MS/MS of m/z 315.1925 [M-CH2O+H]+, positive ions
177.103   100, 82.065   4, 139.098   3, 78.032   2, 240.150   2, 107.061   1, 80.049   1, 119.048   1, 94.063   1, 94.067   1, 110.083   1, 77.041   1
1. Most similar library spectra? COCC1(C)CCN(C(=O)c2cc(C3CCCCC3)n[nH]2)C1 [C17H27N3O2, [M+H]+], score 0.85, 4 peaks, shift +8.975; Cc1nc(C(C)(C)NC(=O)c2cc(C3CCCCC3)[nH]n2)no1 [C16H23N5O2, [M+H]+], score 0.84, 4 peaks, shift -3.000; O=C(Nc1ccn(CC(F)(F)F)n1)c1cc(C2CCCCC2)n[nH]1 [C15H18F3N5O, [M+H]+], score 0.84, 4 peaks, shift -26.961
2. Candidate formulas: C17H24N6O2 (-0.8 ppm), C11H29ClN6O4 (+5.5 ppm), C10H29N6O5P (+6.1 ppm), C16H29ClN4O2 (-6.1 ppm), C13H30ClFN4O3 (-9.5 ppm); 36 CHNOPSFCl formulas within 10 ppm
3. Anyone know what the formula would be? C17H24N6O2
4. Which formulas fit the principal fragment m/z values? 177.103 C10H13N2O+; 139.098 C6H11N4+; 82.065 C5H8N+
5. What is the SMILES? C1CCCC(c2cc(C(=O)N3CC(OC)C(c4c[nH]nn4)C3)[nH]n2)C1
6. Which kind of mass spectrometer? Bruker timsTOF Pro 2
7. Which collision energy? 40 eV
8. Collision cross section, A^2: 180.5
